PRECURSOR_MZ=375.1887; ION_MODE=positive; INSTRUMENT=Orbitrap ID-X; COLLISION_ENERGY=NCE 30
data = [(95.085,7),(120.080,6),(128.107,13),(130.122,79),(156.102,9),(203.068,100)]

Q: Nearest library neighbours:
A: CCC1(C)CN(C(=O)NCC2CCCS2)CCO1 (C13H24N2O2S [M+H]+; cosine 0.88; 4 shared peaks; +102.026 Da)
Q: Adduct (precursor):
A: [M+H]+
Q: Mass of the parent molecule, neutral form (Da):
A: 374.1817
Q: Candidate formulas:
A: C16H22N8O3 (-0.2 ppm), C18H25F3N2O3 (-0.8 ppm), C16H30N4O2S2 (+1.1 ppm), C13H26ClF3N6O (+1.5 ppm); 34 CHNOPSFCl formulas within 5 ppm
Q: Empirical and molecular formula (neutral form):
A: C18H25F3N2O3
Q: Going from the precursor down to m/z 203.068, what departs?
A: C8H16N2O2
Q: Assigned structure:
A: CC(CC1CCOC1)NC(=O)NCc1ccc(COCC(F)(F)F)cc1
